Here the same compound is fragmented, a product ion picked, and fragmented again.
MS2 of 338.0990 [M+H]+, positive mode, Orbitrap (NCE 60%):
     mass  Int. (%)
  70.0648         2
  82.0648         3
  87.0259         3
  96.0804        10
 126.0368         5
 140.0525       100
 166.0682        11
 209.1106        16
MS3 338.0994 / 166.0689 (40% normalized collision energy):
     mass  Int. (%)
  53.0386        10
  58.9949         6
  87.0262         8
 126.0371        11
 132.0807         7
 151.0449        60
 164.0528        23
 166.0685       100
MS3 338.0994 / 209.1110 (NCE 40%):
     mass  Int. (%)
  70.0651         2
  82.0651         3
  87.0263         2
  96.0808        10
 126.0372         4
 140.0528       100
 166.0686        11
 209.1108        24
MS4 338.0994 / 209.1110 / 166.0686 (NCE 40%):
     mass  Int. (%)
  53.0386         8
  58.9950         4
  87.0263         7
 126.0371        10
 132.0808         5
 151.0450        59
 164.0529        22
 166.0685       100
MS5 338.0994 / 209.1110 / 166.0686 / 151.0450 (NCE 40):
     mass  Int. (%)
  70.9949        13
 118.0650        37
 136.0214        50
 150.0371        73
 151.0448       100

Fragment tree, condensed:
C15H20N3O2S2+, minus C6H8N2O2S gives C9H12NS+
C15H20N3O2S2+, minus C4H3NO2S gives C11H17N2S+, minus C2H5N gives C9H12NS+, minus CH3 gives C8H9NS+
{"formula": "C15H19N3O2S2", "smiles": "c1(CN2CCCC(c3nc(C)c(C)s3)C2)nc(C(=O)O)cs1"}
